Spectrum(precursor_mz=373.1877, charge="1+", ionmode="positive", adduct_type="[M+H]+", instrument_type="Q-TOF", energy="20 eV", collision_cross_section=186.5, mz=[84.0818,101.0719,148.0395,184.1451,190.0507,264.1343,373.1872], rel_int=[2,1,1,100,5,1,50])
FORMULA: C19H24N4O4
SMILES: O=C1Nc2ccccc2OC1CC(=O)N1CCC(N2CCCNC2=O)CC1
